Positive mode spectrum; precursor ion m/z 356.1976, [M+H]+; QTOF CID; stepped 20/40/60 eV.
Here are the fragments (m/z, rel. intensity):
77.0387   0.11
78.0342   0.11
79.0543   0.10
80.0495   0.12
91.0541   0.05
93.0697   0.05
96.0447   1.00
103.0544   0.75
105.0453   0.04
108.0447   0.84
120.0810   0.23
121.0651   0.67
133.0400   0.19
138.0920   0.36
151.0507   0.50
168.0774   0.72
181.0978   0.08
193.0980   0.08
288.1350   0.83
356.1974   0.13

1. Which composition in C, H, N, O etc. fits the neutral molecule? C20H25N3O3
2. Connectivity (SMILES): O=C(NCc1ccc(OC2CCCC2)nc1)NC(CO)c1ccccc1
